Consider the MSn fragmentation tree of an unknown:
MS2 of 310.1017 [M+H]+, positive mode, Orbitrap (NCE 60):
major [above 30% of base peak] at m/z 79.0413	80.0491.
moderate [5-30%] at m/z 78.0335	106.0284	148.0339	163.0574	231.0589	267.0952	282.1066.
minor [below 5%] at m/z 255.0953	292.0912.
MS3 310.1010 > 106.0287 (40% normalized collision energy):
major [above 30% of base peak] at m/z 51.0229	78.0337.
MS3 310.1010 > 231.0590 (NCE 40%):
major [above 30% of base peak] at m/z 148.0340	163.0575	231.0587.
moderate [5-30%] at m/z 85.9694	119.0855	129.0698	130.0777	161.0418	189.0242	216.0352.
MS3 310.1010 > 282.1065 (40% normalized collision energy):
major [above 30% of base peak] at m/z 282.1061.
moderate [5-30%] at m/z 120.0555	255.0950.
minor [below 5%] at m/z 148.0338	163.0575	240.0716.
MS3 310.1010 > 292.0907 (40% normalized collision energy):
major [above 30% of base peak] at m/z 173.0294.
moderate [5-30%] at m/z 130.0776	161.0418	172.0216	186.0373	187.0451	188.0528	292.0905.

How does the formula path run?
C17H16N3OS+ -(C11H12N2S)-> C6H4NO+
C17H16N3OS+ -(C5H5N)-> C12H11N2OS+
C17H16N3OS+ -(CO)-> C16H16N3S+
C17H16N3OS+ -(H2O)-> C17H14N3S+
1. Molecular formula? C17H15N3OS
2. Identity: N-[4-(3,4-dimethylphenyl)-1,3-thiazol-2-yl]pyridine-4-carboxamide
3. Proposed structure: Cc1ccc(-c2csc(NC(=O)c3ccncc3)n2)cc1C
